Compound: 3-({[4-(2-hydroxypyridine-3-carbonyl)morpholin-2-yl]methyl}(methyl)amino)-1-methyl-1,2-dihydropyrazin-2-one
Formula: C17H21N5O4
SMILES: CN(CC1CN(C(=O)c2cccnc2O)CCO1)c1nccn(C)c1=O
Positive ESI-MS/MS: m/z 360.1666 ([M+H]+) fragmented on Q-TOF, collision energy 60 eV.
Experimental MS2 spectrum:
122.025 100 C6H4NO2+
152.083 59 C7H10N3O+
94.030 47 C5H4NO+
111.056 42 C5H7N2O+
178.099 33 C9H12N3O+
80.051 16 C5H6N+
121.041 16 C6H5N2O+
137.072 13 C7H9N2O+
125.072 9 C6H9N2O+
100.077 8 C5H10NO+
140.083 8 C6H10N3O+
83.061 7 C4H7N2+
164.082 7 C8H10N3O+
166.098 6 C8H12N3O+
196.108 6 C9H14N3O2+
239.151 6 C11H19N4O2+
CCS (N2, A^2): 175.2
